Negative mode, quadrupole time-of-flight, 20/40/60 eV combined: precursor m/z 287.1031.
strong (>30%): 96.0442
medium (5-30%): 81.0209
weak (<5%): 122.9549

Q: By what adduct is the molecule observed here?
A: [M-H]-
Q: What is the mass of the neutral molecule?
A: 288.1110
Q: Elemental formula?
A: C15H16N2O4
Q: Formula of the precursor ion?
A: C15H15N2O4-
Q: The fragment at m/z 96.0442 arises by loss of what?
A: C10H9NO3
Q: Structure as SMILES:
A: Cc1cnc(CN2CCOc3ccccc3C2C(=O)O)o1
